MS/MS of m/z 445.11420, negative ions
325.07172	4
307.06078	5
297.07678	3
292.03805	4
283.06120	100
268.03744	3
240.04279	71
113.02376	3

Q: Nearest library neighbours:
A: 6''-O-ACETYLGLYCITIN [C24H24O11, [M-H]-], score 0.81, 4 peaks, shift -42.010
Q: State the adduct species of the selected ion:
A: [M-H]-
Q: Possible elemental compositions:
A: C22H22O10 (+0.4 ppm), C20H22ClF3N2O4 (-1.2 ppm), C17H22F4O9 (+3.3 ppm); 157 CHNOPSFCl formulas within 5 ppm
Q: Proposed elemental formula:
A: C22H22O10
Q: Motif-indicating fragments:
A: 113.02376 = hexuronic-acid or hexose ring fragment
Q: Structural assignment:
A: COc1cc(OC2OC(CO)C(O)C(O)C2O)c2c(c1)C(=O)c1cc(C)cc(O)c1C2=O
Q: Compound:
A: Rheochrysin
Q: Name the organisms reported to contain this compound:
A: Fallopia multiflora, Dermocybe canaria, Rheum webbianum, Rheum ribes, among others
Q: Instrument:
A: Orbitrap ID-X
Q: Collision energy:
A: NCE 20/30/60 merged
